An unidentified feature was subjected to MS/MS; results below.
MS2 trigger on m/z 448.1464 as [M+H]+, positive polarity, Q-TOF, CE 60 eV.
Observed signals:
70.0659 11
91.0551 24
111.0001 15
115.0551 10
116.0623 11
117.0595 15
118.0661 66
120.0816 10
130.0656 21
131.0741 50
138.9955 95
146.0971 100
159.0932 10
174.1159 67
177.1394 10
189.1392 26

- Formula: C22H26ClN3O3S
- Proposed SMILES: CN1CCN(c2ccccc2CNC(=O)C2(S(=O)(=O)c3ccc(Cl)cc3)CC2)CC1
